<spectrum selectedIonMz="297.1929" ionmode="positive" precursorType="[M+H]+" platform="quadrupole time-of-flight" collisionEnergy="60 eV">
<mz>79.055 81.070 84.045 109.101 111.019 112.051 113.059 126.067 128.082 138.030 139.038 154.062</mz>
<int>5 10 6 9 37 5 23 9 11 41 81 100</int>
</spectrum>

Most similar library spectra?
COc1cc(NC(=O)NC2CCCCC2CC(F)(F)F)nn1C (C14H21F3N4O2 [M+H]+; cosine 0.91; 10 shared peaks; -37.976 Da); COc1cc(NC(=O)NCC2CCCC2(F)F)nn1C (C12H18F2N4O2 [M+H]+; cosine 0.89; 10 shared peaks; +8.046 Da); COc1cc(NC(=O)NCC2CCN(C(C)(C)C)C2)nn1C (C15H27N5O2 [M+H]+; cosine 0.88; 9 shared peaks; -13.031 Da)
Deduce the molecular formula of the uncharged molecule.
C14H24N4O3
Main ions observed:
154.062 C6H8N3O2+; 138.030 C5H4N3O2+; 128.082 C5H10N3O+; 126.067 C5H8N3O+; 113.059 C6H9O2+; 109.101 C8H13+; 84.045 C4H6NO+; 81.070 C6H9+
Tentative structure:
COc1cc(NC(=O)NCC2(O)CCC(C)CC2)nn1C
